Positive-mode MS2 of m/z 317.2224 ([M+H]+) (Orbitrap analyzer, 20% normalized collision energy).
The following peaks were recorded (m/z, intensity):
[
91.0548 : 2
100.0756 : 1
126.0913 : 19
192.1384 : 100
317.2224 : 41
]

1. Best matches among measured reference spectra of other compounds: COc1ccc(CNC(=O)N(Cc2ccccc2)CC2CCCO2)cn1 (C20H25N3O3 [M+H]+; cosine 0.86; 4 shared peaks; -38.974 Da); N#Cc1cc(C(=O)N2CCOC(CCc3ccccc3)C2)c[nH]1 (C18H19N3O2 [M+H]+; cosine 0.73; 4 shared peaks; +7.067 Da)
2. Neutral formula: C19H28N2O2
3. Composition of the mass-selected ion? C19H29N2O2+
4. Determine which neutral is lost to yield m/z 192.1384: C7H11NO
5. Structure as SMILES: O=C(CCC1CCNC1)N1CCC(COCc2ccccc2)C1
